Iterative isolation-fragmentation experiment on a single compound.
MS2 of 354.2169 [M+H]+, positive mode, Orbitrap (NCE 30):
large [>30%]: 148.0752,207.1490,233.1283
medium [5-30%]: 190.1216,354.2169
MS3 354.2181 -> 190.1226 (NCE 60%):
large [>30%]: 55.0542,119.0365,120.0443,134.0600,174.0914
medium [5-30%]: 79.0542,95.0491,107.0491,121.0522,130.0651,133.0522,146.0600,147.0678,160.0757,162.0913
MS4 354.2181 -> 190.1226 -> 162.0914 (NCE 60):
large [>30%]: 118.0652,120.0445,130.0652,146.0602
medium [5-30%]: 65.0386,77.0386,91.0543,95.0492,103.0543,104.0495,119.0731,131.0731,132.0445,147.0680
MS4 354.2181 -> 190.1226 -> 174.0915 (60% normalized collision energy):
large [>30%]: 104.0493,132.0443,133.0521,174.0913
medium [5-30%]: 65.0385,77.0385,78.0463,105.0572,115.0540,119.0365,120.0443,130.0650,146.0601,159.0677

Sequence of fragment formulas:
C21H28N3O2+ -(C9H12N2O)-> C12H16NO+ -(C2H4)-> C10H12NO+
C21H28N3O2+ -(C9H12N2O)-> C12H16NO+ -(CH4)-> C11H12NO+
FORMULA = C21H27N3O2
SMILES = COc1ccccc1N1CCC(CNC(=O)c2cc3c([nH]2)CCCC3)C1
